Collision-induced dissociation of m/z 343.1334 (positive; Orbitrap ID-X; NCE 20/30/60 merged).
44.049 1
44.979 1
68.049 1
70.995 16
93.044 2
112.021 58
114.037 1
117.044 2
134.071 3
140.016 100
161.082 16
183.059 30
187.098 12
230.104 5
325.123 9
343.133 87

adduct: [M+H]+
formula: C16H18N6OS
precursor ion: C16H19N6OS+
fragments: 325.123 C16H17N6S+, 230.104 C11H12N5O+, 187.098 C10H11N4+, 183.059 C8H11N2OS+, 161.082 C8H9N4+, 140.016 C6H6NOS+, 112.021 C5H6NS+
smiles: Cc1nc(C)c(C(=O)NCCNc2cc(-n3cccc3)ncn2)s1
